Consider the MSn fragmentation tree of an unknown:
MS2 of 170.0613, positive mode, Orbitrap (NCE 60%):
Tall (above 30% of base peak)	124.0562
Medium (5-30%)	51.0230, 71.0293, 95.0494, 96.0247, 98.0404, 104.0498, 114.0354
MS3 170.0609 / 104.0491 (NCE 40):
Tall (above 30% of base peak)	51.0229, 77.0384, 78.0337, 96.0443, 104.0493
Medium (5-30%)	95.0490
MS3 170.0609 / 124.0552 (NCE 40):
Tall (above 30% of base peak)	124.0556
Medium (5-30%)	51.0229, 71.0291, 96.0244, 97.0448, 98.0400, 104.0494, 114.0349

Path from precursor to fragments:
C8H9FNO2+, minus CH3FO2 gives C7H6N+
C8H9FNO2+, minus CH2O2 gives C7H7FN+
Precursor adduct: [M+H]+. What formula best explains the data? C8H8FNO2. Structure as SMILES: CC(C(=O)O)c1ncccc1F.
